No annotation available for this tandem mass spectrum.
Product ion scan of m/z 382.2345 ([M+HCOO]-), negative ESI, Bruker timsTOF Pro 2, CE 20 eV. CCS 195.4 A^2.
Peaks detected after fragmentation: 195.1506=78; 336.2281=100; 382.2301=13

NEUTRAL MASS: 337.2365
PRECURSOR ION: C19H32N3O5-
FRAGMENTS: 336.2281 C18H30N3O3-; 195.1506 C11H19N2O-
NEUTRAL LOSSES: CH2O2 (formic acid from the adduct) to 336.2281
FORMULA: C18H31N3O3
RDBE: 5
GROUPS: amide; methoxy; urea; piperazine
SMILES: COC1CCCC1NC(=O)N1CCN(C(C)=O)C2(CCCCC2)C1
